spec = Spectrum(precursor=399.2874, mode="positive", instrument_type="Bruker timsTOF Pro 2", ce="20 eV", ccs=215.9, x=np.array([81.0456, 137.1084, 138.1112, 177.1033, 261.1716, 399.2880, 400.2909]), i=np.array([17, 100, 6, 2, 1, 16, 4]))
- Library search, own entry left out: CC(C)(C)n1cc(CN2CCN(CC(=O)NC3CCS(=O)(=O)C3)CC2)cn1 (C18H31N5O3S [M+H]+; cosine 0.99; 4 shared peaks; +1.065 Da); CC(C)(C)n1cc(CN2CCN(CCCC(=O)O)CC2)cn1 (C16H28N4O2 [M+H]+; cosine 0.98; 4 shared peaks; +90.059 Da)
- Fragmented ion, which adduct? [M+H]+
- Theoretical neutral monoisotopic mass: 398.2794
- Which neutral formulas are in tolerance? C22H34N6O (+1.8 ppm), C21H38N2O5 (+5.2 ppm), C18H40ClFN4O2 (-5.7 ppm); 29 CHNOPSFCl formulas within 10 ppm
- Determine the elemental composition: C22H34N6O
- In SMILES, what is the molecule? Cc1c(C(=O)N2CCN(Cc3cnn(C(C)(C)C)c3)CC2)cnn1C1CCCC1
